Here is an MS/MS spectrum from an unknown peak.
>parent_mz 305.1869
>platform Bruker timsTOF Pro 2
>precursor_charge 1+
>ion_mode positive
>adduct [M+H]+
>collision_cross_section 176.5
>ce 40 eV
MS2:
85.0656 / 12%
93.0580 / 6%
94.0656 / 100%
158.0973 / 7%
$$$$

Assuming [M+H]+, what neutral mass results? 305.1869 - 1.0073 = 304.1796 Da.
Formula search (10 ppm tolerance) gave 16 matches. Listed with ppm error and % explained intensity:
C14H25FN2O4 -0.7 ppm, 100%
C10H24N8OS +0.8 ppm, 94%
C17H24N2O3 +3.1 ppm, 100%
C10H21FN8O2 +8.1 ppm, 100%
C12H22F2N6O -8.9 ppm, 100%
Candidate C17H24N2O3 preferred (+3.1 ppm, RDBE 7); candidates such as C14H25FN2O4 achieve the same coverage only with more heteroatom kinds.
Observed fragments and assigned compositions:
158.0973 C11H12N+, loss of C6H13NO3
94.0656 C6H8N+, loss of C11H17NO3
93.0580 C6H7N+, loss of C11H18NO3
85.0656 C5H9O+, loss of C12H16N2O2
Substructure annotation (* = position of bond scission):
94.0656 *Cc1ccncc1
93.0580 *Cc1ccncc1
85.0656 *C1(C)CCOC1
Verdict: CC1(C(=O)N2CCC(O)(Cc3ccncc3)CC2)CCOC1 (formula C17H24N2O3).
